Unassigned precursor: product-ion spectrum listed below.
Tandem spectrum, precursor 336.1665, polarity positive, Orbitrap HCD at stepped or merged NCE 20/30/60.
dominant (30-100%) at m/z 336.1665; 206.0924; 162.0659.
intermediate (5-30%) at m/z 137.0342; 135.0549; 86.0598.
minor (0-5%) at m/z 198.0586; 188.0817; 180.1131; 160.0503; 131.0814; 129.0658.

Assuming [M+H]+, subtracting the adduct gives 336.1665 - 1.0073 = 335.1592 Da for the neutral.
Within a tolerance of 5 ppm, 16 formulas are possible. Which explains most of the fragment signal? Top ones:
C13H23F2N5OS +0.3 ppm, 56%
C15H21N5O4 -0.4 ppm, 99%
C10H22ClN9O2 +2.2 ppm, 10%
The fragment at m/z 137.0342 argues against C13H23F2N5OS, since only C15H21N5O4 gives a fit, namely C6H5N2O2+.
Of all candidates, C15H21N5O4 explains the product ions best (-0.4 ppm, RDBE 8).
Explained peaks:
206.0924 C10H12N3O2+, loss of C5H10N2O2
180.1131 C9H14N3O+, loss of C6H8N2O3
162.0659 C8H8N3O+, loss of C7H14N2O3
137.0342 C6H5N2O2+, loss of C9H17N3O2
135.0549 C7H7N2O+, loss of C8H15N3O3
131.0814 C5H11N2O2+, loss of C10H11N3O2
86.0598 C4H8NO+, loss of C11H14N4O3
Substructures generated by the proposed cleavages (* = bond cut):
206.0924 *C(=O)Nc1ccc(N2CCOCC2)nc1
180.1131 *Nc1ccc(N2CCOCC2)nc1
131.0814 *N1CCOC(C(N)=O)C1
86.0598 *N1CCOCC1
Identified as NC(=O)C1CN(C(=O)Nc2ccc(N3CCOCC3)nc2)CCO1 (molecular formula C15H21N5O4).
